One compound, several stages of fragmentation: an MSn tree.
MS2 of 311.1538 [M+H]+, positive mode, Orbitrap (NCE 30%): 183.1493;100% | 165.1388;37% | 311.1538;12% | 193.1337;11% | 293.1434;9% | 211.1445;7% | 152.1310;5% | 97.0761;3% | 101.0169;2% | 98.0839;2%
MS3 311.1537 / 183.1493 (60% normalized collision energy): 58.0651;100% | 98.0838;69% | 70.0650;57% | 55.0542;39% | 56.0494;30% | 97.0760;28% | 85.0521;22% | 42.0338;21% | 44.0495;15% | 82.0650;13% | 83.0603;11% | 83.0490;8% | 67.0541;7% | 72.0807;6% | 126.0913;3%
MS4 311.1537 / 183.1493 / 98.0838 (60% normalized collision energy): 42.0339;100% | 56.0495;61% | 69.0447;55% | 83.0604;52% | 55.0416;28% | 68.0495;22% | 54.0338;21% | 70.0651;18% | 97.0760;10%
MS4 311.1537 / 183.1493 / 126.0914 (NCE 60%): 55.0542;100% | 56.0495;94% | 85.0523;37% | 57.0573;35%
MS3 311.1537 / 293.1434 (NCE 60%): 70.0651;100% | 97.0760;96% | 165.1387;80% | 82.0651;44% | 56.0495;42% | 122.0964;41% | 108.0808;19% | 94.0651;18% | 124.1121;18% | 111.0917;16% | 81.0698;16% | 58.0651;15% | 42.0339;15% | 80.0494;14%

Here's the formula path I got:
C14H23N4O2S+, minus C4H4N2OS gives C10H19N2O+, minus C5H9O gives C5H10N2+
C14H23N4O2S+, minus C4H4N2OS gives C10H19N2O+, minus C3H7N gives C7H12NO+
C14H23N4O2S+, minus H2O gives C14H21N4OS+
{"formula": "C14H22N4O2S", "smiles": "O=C(CN1CCN(CC(O)C2CC2)CC1)Nc1nccs1"}
